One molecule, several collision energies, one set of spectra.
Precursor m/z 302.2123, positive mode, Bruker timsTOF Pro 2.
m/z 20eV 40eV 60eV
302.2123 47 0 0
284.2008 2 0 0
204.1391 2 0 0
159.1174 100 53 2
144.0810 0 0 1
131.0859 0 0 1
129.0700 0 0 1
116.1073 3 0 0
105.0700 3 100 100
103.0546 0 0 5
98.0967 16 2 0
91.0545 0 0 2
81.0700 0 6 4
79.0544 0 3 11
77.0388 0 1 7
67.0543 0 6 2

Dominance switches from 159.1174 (C12H15+) to 105.0700 (C8H9+) across the collision energy range.
{"adduct": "[M+H]+", "fragments": "159.1174 C12H15+; 105.0700 C8H9+; 98.0967 C6H12N+; 79.0544 C6H7+", "formula": "C19H27NO2", "smiles": "Cc1cccc(C2(C(=O)NC3CCC(CO)C3)CCCC2)c1"}
